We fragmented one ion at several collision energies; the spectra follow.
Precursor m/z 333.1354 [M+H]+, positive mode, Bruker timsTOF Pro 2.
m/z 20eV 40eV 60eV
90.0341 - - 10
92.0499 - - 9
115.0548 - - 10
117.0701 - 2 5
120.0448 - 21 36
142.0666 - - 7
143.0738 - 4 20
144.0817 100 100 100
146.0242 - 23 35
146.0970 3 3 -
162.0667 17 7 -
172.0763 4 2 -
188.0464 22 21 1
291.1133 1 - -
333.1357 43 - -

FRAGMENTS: 188.0464 C9H6N3O2+, 162.0667 C8H8N3O+, 144.0817 C10H10N+, 143.0738 C10H9N+, 120.0448 C7H6NO+, 115.0548 C9H7+, 90.0341 C6H4N+
FORMULA: C19H16N4O2
SMILES: [nH]1cc(CC(=O)Nc2ccc(-c3nnco3)cc2)c2c(C)cccc12
